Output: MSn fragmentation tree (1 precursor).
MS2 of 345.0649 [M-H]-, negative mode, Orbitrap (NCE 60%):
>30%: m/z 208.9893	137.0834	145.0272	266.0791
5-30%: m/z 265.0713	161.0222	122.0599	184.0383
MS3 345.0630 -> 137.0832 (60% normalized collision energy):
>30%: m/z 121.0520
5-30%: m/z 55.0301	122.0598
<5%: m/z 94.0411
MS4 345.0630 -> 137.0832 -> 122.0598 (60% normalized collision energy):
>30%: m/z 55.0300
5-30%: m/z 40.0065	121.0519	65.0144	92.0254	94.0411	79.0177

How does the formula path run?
C13H12F3N4O2S- -(C7H3F3O2S)-> C6H9N4- -(CH3)-> C5H6N4-
{"formula": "C13H13F3N4O2S", "smiles": "CN(C)c1ncc(NS(=O)(=O)c2cccc(C(F)(F)F)c2)cn1"}
